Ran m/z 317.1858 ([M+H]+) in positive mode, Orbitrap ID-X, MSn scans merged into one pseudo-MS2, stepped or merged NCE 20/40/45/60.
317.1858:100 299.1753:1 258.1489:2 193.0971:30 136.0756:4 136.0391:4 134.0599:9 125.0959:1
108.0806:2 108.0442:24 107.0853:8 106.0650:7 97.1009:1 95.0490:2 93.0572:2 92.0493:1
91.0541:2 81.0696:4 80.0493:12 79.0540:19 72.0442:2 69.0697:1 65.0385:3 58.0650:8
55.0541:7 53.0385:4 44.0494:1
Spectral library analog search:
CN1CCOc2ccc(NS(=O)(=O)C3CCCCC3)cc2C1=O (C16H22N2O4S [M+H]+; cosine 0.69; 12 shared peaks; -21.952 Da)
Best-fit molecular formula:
C18H24N2O3
Connectivity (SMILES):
CN1CCOc2ccc(NC(=O)CCC3CCCC3)cc2C1=O
